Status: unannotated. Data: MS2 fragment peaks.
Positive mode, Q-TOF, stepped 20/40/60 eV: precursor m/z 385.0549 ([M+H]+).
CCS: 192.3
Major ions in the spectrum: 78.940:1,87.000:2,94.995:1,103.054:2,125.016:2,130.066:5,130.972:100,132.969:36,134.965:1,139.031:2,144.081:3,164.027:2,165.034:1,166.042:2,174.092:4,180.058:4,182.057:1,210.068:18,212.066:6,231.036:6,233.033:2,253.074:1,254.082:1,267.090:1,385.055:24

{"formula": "C17H18Cl2N2O2S", "groups": "amide; tertiary amine; benzene ring; morpholine; thiophene; aryl chloride", "smiles": "Clc1ccccc1C1CN(CC(=O)NCc2ccc(Cl)s2)CCO1", "name": "2-[2-(2-chlorophenyl)morpholin-4-yl]-N-[(5-chlorothiophen-2-yl)methyl]acetamide"}
